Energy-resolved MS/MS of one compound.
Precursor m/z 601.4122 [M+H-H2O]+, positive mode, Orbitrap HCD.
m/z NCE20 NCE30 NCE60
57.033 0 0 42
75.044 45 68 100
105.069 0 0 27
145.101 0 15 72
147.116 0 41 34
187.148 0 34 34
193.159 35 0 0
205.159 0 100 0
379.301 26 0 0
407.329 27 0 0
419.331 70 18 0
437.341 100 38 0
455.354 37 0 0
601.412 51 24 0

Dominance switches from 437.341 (C30H45O2+) to 75.044 (C3H7O2+) across the collision energy range.
FRAGMENTS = 455.354 C30H47O3+, 437.341 C30H45O2+, 419.331 C30H43O+, 379.301 C27H39O+, 205.159 C14H21O+, 193.159 C13H21O+, 187.148 C14H19+, 147.116 C11H15+
FORMULA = C36H58O8
CLASS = Lipids and lipid-like molecules > Prenol lipids
NP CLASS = Terpenoids > Triterpenoids > Oleanane triterpenoids
SMILES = CC1OC(OC2CCC3(C)C(CCC4(C)C3C=CC35OCC6(CCC(C)(C)CC63)C(O)CC45C)C2(C)CO)C(O)C(O)C1O
MAIN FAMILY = Apiaceae
